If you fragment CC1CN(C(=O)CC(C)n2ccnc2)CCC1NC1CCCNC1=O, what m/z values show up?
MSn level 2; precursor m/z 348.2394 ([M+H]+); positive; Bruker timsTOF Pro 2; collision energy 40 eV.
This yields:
productMz = [70.067, 81.071, 96.081, 98.097, 99.093, 115.088, 124.076, 127.087, 139.088, 141.102, 165.104, 166.123, 167.120, 181.134, 236.177, 238.155, 262.192, 280.203]
I = [3, 4, 10, 100, 2, 5, 8, 9, 4, 3, 2, 12, 3, 8, 6, 4, 4, 5]
ann = ["C4H8N+", "C6H9+", "C6H10N+", "C6H12N+", "C5H11N2+", "C5H11N2O+", "C7H10NO+", "C6H11N2O+", "C7H11N2O+", "C7H13N2O+", "", "C10H16NO+", "C9H15N2O+", "C10H17N2O+", "C13H22N3O+", "C12H20N3O2+", "C15H24N3O+", "C15H26N3O2+"]
